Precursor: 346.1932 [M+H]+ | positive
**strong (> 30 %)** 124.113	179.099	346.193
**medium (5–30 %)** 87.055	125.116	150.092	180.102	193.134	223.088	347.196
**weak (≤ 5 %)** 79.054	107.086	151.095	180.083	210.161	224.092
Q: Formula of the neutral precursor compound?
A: C19H24FN3O2
Q: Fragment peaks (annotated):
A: 223.088 C11H12FN2O2+, 179.099 C10H12FN2+, 124.113 C8H14N+
Q: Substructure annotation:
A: amide, urea, benzene ring, pyrrolidine, aryl fluoride
Q: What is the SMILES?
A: O=C(Cc1cccc(F)c1)NCCNC(=O)N1CC2CC=CCC2C1
Q: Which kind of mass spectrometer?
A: Bruker timsTOF Pro 2
Q: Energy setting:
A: 20 eV
Q: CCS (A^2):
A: 190.7
